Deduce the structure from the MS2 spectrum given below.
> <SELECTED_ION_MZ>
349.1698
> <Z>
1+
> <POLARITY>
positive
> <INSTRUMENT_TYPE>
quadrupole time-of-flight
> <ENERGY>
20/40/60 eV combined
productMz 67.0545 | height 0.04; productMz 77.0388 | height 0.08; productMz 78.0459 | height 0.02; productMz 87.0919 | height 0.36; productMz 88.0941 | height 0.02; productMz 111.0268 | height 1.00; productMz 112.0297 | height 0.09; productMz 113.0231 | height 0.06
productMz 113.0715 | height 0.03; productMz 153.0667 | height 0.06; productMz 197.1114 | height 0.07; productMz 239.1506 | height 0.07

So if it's [M+H]+, the molecule itself is 349.1698 - 1.0073 = 348.1625 Da.
Elemental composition C17H24N4O2S (+1.5 ppm, RDBE 8), picked from 57 formulas within 10 ppm.
Here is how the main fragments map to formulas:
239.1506 C11H19N4O2+, loss of C6H6S
197.1114 C10H17N2S+, loss of C7H8N2O2
153.0667 C7H9N2O2+, loss of C10H16N2S
113.0715 C5H9N2O+, loss of C12H16N2OS
111.0268 C6H7S+, loss of C11H18N4O2
87.0919 C4H11N2+, loss of C13H14N2O2S
67.0545 C5H7+, loss of C12H18N4O2S
Formula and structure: C17H24N4O2S; CCc1noc(C)c1NC(=O)N1CCN(C(C)c2ccsc2)CC1
